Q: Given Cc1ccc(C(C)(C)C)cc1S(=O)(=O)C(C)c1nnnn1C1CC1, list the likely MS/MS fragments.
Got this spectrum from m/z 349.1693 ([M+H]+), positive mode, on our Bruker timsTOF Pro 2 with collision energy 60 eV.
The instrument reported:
77.0387 14
80.0497 11
91.0547 25
94.0654 100
105.0705 23
117.0701 22
119.0862 17
131.0856 9
132.0937 14
165.0374 16
173.1324 11
